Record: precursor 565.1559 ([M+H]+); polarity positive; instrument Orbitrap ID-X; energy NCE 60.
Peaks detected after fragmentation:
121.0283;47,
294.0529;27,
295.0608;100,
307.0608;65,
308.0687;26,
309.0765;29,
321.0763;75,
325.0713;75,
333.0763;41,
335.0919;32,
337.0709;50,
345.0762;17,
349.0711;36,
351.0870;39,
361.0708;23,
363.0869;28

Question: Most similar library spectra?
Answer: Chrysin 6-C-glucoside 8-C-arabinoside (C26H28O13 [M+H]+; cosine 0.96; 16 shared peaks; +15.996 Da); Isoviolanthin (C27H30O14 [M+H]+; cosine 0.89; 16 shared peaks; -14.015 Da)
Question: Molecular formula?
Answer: C26H28O14
Question: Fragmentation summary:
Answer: 325.0713 C18H13O6+, 321.0763 C19H13O5+, 295.0608 C17H11O5+
Question: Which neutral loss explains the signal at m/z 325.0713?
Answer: C8H16O8
Question: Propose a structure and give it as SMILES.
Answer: Oc1ccc(-c2cc(=O)c3c(O)c(C4OCC(O)C(O)C4O)c(O)c(C4OC(CO)C(O)C(O)C4O)c3o2)cc1
Question: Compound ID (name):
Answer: Corymboside
Question: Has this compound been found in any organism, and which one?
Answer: Passiflora incarnata, Vicia faba and 38 more
